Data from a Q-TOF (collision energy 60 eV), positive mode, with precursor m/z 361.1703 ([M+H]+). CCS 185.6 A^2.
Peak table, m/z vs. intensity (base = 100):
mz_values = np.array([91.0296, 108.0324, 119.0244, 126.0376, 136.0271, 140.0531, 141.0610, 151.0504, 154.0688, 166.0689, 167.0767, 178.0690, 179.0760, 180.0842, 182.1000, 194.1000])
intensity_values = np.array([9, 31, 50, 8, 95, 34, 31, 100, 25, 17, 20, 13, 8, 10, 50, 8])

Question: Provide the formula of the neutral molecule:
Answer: C18H24N4O2S
Question: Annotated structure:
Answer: s1cc(C(C)C)nc1C1CCCN(C(=O)Nc2ccc(OC)nc2)C1
Question: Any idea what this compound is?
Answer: N-(6-methoxypyridin-3-yl)-3-[4-(propan-2-yl)-1,3-thiazol-2-yl]piperidine-1-carboxamide
